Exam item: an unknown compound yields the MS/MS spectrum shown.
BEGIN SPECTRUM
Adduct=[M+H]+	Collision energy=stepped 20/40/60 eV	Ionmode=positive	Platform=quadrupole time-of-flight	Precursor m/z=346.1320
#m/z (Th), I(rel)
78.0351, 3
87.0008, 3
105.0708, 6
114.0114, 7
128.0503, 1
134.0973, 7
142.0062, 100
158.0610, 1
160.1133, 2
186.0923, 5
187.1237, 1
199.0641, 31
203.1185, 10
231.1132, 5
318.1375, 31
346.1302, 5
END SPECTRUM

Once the [M+H]+ adduct is accounted for, M = 346.1320 - 1.0073 = 345.1247 Da.
Neutral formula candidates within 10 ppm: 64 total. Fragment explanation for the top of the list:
C13H17F2N5O4 -0.4 ppm, 100%
C18H20ClN3O2 +0.9 ppm, 100%
C17H20N3O3P +1.4 ppm, 100%
C16H16FN5O3 +2.9 ppm, 100%
C16H19N5O2S -3.5 ppm, 100%
Fragments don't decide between C18H20ClN3O2 and C13H17F2N5O4 here. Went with C18H20ClN3O2 (+0.9 ppm, RDBE 10).
Annotated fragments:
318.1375 C17H21ClN3O+, loss of carbon monoxide (CO)
231.1132 C13H15N2O2+, loss of C5H6ClN
203.1185 C12H15N2O+, loss of C6H6ClNO
199.0641 C9H12ClN2O+, loss of C9H9NO
186.0923 C12H12NO+, loss of C6H9ClN2O
142.0062 C6H5ClNO+, loss of C12H16N2O
134.0973 C9H12N+, loss of C9H9ClN2O2
114.0114 C5H5ClN+, loss of C13H16N2O2
105.0708 C8H9+, loss of C10H12ClN3O2
Which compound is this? 3-benzyl-4-(4-chloro-1-methyl-1H-pyrrole-2-carbonyl)-1,4-diazepan-2-one, C18H20ClN3O2, SMILES Cn1cc(Cl)cc1C(=O)N1CCCNC(=O)C1Cc1ccccc1.
